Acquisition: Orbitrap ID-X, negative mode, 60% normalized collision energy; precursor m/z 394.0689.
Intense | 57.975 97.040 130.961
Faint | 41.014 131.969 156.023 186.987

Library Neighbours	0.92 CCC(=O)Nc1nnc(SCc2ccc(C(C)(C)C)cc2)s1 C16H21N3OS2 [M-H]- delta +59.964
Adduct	[M-H]-
Formula	C20H17N3O2S2
Smiles	CCC(=O)Nc1nnc(SCC(=O)c2ccc3c(c2)Cc2ccccc2-3)s1
